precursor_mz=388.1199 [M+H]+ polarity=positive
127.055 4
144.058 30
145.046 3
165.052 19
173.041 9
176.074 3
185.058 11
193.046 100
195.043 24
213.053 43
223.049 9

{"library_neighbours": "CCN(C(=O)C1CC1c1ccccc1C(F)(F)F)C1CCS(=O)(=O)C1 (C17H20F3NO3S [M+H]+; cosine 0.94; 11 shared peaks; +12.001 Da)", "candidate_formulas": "C18H20F3NO3S (+2.6 ppm), C12H22FN3O8S (+3.8 ppm), C13H24ClF5NO2P (-7.0 ppm), C9H19F5N5O4P (+8.1 ppm), C11H26N5O4PS2 (-9.7 ppm); 129 CHNOPSFCl formulas within 10 ppm", "formula": "C18H20F3NO3S", "groups": "amide; sulfone; benzene ring; trifluoromethyl", "smiles": "O=C(C1CC1c1ccccc1C(F)(F)F)N(C1CC1)C1CCS(=O)(=O)C1", "instrument": "Bruker timsTOF Pro 2", "collision_energy": "40 eV", "ccs": "180.3"}
